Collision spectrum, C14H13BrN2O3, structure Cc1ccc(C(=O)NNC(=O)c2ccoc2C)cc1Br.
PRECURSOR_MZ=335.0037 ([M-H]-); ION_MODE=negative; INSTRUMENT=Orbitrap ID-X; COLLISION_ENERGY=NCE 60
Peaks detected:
41.998 34 CNO-
78.918 100 Br-
81.034 6 C5H5O-
124.040 2 C6H6NO2-
226.981 2 C8H8BrN2O-
